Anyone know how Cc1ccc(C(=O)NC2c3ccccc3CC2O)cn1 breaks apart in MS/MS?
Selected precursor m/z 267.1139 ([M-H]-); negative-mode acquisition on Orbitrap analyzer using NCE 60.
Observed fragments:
over 30%: 41.998 [CNO-], 92.050 [C6H6N-]
5 to 30%: 44.998, 128.050 [C9H6N-], 135.056 [C7H7N2O-], 156.045 [C10H6NO-]
up to 5%: 91.055 [C7H7-], 116.050 [C8H6N-]
